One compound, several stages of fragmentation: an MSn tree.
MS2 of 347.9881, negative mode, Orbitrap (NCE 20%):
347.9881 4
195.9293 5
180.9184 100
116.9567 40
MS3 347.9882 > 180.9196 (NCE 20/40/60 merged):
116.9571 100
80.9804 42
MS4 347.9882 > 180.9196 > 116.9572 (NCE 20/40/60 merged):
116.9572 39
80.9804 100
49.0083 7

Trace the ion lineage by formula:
C11H11ClN3O4S2- -(C7H9N3O2)-> C4H2ClO2S2- -(O2S)-> C4H2ClS-
- Adduct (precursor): [M-H]-
- Write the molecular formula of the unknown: C11H12ClN3O4S2
- SMILES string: c1(Cl)ccc(S(=O)(=O)NC(C(=O)O)c2cnn(C)c2C)s1
